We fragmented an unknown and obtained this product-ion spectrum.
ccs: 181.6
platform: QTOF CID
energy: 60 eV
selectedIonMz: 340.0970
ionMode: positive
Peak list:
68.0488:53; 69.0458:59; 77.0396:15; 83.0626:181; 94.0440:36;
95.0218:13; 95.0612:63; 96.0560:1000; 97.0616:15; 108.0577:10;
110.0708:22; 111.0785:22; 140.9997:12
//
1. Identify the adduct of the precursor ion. [M+H]+
2. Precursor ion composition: C14H18N3O5S+
3. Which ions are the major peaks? 96.0560 C4H6N3+; 95.0612 C5H7N2+; 69.0458 C3H5N2+
4. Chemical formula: C14H17N3O5S
5. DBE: 8
6. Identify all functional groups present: carboxylic acid, sulfonamide, benzene ring, pyrazole
7. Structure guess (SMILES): CCOc1ccc(S(=O)(=O)NC(C(=O)O)c2ccnn2C)cc1
8. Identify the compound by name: 2-(4-ethoxybenzenesulfonamido)-2-(1-methyl-1H-pyrazol-5-yl)acetic acid
